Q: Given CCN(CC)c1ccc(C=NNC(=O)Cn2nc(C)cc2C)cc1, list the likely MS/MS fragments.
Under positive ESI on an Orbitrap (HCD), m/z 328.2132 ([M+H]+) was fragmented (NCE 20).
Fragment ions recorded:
328.2134 [100], 204.1497 [18], 177.1387 [12], 232.1447 [11], 175.1231 [10], 189.1387 [5], 152.0818 [4], 124.0868 [4], 109.0759 [3], 270.1970 [3], 97.0759 [3], 188.1310 [2]
